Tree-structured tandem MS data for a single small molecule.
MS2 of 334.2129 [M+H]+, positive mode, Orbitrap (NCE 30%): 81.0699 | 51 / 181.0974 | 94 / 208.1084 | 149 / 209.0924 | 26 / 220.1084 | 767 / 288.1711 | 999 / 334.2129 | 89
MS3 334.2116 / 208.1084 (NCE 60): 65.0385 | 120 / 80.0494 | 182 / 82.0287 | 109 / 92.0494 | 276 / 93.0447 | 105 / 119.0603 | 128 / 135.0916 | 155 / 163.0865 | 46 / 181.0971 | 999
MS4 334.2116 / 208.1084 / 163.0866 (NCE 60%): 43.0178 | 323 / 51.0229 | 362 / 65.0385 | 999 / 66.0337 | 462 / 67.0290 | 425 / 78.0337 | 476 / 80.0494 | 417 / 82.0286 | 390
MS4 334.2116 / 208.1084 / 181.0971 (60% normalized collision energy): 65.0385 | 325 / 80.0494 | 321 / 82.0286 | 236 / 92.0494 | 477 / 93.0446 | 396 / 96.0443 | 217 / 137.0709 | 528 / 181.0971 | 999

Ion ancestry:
C18H28N3O3+, minus C8H14O gives C10H14N3O2+, minus CH3NO gives C9H11N2O+
C18H28N3O3+, minus C8H14O gives C10H14N3O2+, minus CHN gives C9H13N2O2+
Empirical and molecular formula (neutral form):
C18H27N3O3
What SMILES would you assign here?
CCOC1(C)CCN(C(=O)c2cc(N3CCOCC3)ccn2)CC1
